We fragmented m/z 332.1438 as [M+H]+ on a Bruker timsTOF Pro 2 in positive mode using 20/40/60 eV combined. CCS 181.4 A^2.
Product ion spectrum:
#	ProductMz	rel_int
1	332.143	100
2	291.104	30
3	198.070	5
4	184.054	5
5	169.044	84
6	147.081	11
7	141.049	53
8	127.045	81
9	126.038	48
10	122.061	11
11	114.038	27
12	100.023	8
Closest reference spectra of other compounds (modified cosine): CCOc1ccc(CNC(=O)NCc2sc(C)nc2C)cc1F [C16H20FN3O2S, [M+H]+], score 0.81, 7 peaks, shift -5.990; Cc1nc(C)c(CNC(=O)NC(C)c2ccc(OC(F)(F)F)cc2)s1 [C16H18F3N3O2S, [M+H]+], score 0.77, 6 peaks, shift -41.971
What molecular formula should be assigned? C17H21N3O2S
Give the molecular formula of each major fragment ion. 169.044 C7H9N2OS+; 141.049 C6H9N2S+; 127.045 C6H9NS+
Translate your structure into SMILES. Cc1nc(C)sc1CNC(=O)NCc1ccccc1OCC=C
